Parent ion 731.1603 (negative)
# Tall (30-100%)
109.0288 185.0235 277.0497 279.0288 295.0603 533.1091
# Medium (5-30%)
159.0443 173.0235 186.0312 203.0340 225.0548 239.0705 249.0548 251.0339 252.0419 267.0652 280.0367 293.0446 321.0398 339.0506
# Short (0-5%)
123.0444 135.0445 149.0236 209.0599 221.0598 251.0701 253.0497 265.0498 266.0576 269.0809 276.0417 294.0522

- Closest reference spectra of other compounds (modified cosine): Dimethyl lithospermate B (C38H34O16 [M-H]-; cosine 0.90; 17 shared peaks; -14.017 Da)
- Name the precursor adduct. [M-H]-
- Calc. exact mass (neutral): 732.1690
- Formula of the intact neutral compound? C37H32O16
- Main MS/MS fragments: 533.1091 C28H21O11-; 295.0603 C17H11O5-; 277.0497 C17H9O4-; 185.0235 C11H5O3-; 109.0288 C6H5O2-
- Note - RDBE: 22
- Superclass/class: Phenylpropanoids and polyketides > 2-arylbenzofuran flavonoids
- Annotation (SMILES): COC(=O)C(Cc1ccc(O)c(O)c1)OC(=O)C1c2c(C=CC(=O)OC(Cc3ccc(O)c(O)c3)C(=O)O)ccc(O)c2OC1c1ccc(O)c(O)c1
- Substance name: 9''-Methyl salvianolate B
- MS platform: Orbitrap ID-X
- CE: merged NCE 15/20/60
